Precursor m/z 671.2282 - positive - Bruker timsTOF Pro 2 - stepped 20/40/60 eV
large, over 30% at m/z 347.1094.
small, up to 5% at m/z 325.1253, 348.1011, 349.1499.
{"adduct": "[2M+Na]+", "formula": "C15H15F3N4O", "fragments": "347.1094 C15H15F3N4NaO+", "rdbe": "9"}
